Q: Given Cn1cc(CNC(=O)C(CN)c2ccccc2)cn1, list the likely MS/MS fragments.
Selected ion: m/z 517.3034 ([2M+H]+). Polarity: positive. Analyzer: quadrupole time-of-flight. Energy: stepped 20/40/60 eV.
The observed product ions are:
dominant, >30% at m/z 259.156 [C14H19N4O+], 95.061 [C5H7N2+].
intermediate, 5-30% at m/z 148.077 [C9H10NO+].
minor, <5% at m/z 230.126, 132.081 [C9H10N+], 124.087 [C6H10N3+], 120.082 [C8H10N+], 112.089 [C5H10N3+].
Ion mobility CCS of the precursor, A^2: 219.5
